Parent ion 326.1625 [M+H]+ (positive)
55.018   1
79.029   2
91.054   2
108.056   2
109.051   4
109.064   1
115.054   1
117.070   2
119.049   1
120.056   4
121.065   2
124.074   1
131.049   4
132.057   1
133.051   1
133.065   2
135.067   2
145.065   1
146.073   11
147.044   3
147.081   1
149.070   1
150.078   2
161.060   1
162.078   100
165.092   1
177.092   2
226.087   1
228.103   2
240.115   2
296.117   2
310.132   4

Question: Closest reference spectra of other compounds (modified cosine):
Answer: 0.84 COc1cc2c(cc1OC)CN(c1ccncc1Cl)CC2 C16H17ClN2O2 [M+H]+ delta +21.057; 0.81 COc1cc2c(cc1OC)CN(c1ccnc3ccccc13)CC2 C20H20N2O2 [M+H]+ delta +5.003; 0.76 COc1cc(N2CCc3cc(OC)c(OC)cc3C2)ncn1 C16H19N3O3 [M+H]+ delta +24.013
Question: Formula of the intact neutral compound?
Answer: C17H19N5O2
Question: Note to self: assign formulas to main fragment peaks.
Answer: 310.132 C16H16N5O2+, 162.078 C7H8N5+, 146.073 C10H10O+
Question: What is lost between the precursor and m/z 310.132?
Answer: CH4
Question: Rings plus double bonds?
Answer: 11
Question: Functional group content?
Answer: methoxy; benzene ring; pyrimidine
Question: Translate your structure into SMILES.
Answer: COc1cc2c(cc1OC)CN(c1cc(C)nc3ncnn13)CC2
Question: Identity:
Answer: 6,7-dimethoxy-2-{5-methyl-[1,2,4]triazolo[1,5-a]pyrimidin-7-yl}-1,2,3,4-tetrahydroisoquinoline
Question: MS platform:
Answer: Orbitrap ID-X
Question: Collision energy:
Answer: NCE 60%
